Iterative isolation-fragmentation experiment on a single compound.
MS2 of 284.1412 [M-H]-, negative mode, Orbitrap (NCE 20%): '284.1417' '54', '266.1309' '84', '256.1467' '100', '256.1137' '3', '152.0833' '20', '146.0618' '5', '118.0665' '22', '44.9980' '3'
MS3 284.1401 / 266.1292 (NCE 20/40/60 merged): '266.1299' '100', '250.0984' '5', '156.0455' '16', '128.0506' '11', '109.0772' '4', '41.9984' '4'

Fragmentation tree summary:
C16H18N3O2-, minus H2O gives C16H16N3O-
- Which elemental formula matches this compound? C16H19N3O2
- Which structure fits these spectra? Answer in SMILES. CCc1nn(C)cc1C(=O)NC1c2ccccc2CC1O
